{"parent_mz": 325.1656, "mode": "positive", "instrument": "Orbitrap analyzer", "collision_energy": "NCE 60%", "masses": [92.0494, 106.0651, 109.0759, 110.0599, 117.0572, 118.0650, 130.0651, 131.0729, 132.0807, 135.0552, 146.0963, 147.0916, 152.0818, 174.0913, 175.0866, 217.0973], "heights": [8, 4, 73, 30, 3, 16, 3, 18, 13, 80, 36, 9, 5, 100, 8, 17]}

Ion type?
[M+H]+
What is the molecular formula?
C18H20N4O2
What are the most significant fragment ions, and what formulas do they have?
217.0973 C12H13N2O2+; 174.0913 C11H12NO+; 146.0963 C10H12N+; 135.0552 C7H7N2O+; 132.0807 C9H10N+; 131.0729 C9H9N+; 118.0650 C8H8N+; 109.0759 C6H9N2+
Q: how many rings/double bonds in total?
11
Can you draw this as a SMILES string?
Cc1ccc(N2CC(NC(=O)Nc3cccc(C)n3)CC2=O)cc1
